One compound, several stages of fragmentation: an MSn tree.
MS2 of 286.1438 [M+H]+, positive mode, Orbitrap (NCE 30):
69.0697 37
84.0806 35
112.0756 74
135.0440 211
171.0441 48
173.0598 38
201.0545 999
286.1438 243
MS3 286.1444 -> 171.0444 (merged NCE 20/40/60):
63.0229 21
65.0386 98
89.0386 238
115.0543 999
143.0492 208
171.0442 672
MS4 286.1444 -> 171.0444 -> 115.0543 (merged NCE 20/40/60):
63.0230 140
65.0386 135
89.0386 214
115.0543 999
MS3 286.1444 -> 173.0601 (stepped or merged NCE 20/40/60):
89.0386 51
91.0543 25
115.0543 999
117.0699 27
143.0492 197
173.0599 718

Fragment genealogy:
C17H20NO3+ -(C6H13NO)-> C11H7O2+ -(C2O2)-> C9H7+
C17H20NO3+ -(C6H11NO)-> C11H9O2+
Question: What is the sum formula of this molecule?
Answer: C17H19NO3
Question: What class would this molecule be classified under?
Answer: Alkaloids and derivatives
Question: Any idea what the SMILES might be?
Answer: O=C(C=CC=Cc1ccc2c(c1)OCO2)N1CCCCC1
Question: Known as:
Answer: piperine
Question: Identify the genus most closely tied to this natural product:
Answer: Piper
